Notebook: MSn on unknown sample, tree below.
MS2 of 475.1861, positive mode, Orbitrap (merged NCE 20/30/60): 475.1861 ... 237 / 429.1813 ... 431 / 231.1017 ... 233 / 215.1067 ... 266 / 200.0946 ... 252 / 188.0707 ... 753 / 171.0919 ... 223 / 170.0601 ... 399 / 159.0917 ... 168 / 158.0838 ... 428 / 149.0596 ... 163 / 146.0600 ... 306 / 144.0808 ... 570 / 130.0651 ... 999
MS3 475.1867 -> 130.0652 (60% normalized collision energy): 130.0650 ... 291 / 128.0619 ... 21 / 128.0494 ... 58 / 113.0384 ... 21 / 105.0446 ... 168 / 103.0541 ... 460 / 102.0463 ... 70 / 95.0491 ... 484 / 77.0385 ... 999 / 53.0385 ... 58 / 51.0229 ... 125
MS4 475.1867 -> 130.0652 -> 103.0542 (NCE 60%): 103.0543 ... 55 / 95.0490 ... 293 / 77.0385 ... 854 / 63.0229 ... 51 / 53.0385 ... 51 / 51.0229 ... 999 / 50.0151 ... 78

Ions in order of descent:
C27H27N2O6+ -(C18H19NO6)-> C9H8N+ -(CHN)-> C8H7+
Q: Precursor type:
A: [M+H]+
Q: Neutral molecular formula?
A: C27H26N2O6
Q: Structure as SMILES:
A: Cc1c(OCC(=O)NC(Cc2c[nH]c3ccccc23)C(=O)O)ccc2c3c(c(=O)oc12)CCCC3
Q: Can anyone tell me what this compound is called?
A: EiM07-17243
